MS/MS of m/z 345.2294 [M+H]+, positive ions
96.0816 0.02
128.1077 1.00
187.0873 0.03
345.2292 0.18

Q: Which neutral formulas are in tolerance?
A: C19H28N4O2 (+2.6 ppm), C14H29ClN8 (+5.1 ppm), C18H32O6 (+6.5 ppm), C24H28N2 (-9.1 ppm); 22 CHNOPSFCl formulas within 10 ppm
Q: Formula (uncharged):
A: C19H28N4O2
Q: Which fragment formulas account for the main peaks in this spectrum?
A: 187.0873 C11H11N2O+, 128.1077 C7H14NO+
Q: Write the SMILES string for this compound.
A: COc1ccccc1-n1nccc1CN(C)CC1CC(OC)CN1C
Q: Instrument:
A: Bruker timsTOF Pro 2
Q: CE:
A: 20 eV
Q: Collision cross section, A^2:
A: 175.4
